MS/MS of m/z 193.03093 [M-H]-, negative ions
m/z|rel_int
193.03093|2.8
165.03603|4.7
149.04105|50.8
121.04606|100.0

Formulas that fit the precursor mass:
C10H7FO3 (+1.5 ppm), C7H12Cl2N2 (+2.3 ppm), C6H6N6S (+3.8 ppm), C7H8F2O4 (-4.4 ppm); 5 CHNOPSFCl formulas within 5 ppm
From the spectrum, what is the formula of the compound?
C10H7FO3
Precursor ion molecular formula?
C10H6FO3-
Which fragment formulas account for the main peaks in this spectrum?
165.03603 C9H6FO2-, 149.04105 C9H6FO-, 121.04606 C8H6F-
How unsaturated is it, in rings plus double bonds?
7
Report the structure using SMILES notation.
Cc1c(C(=O)O)oc2c(F)cccc12
MS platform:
Orbitrap ID-X
Which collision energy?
20% (normalized)
